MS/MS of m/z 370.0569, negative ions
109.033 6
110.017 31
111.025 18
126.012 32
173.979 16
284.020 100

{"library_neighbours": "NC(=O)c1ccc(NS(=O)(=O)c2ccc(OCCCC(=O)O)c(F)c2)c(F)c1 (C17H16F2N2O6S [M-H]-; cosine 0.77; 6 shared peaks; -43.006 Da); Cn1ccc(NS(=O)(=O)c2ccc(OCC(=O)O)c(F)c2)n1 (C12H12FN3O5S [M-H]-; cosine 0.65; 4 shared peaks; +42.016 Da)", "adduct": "[M-H]-", "formula": "C16H15F2NO5S", "precursor_ion": "C16H14F2NO5S-", "fragments": "284.020 C12H8F2NO3S-, 111.025 C6H4FO-, 110.017 C6H3FO-", "smiles": "O=C(O)CCCOc1ccc(S(=O)(=O)Nc2ccccc2F)cc1F", "instrument": "Bruker timsTOF Pro 2", "collision_energy": "20/40/60 eV combined", "ccs": "250.2"}
